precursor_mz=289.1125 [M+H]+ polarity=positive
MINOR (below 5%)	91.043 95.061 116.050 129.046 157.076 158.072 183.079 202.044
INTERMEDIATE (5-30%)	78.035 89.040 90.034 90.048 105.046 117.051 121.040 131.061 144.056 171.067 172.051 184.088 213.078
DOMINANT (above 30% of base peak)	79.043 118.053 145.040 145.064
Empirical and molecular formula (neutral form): C14H16N4OS. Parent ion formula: C14H17N4OS+. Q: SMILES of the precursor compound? CSC1(CNC(=O)c2cnn(-c3cccnc3)c2)CC1. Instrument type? Bruker timsTOF Pro 2. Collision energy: 60 eV. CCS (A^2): 181.0.
